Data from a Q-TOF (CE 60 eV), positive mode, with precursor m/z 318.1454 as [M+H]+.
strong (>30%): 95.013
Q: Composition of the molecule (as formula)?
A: C16H19N3O4
Q: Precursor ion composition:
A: C16H20N3O4+
Q: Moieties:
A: ester; amide; piperidine; furan; pyrazole
Q: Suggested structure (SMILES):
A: c1coc(C(=O)N2CCCC(n3cc(C(=O)OCC)cn3)C2)c1
